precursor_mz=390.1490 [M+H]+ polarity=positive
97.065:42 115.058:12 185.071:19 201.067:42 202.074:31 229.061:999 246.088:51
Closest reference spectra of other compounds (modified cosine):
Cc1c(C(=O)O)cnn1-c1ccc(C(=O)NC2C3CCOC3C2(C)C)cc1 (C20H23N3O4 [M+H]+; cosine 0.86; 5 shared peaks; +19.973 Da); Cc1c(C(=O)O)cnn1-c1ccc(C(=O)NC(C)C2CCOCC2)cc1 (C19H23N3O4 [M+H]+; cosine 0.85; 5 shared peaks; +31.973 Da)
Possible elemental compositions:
C11H22ClF6N5O (0.0 ppm), C18H21FN5O2P (+0.1 ppm), C19H23N3O4S (+2.0 ppm), C13H24N7O3PS (+4.7 ppm), C11H22ClF2N7O4 (+7.0 ppm); 111 CHNOPSFCl formulas within 10 ppm
Provide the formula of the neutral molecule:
C19H23N3O4S
Main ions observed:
246.088 C12H12N3O3+; 229.061 C12H9N2O3+; 202.074 C11H10N2O2+; 201.067 C11H9N2O2+; 97.065 C6H9O+
Structure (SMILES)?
CSC1(CNC(=O)c2ccc(-n3ncc(C(=O)O)c3C)cc2)CCOCC1
MS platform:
Bruker timsTOF Pro 2
Collision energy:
40 eV
CCS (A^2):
207.8
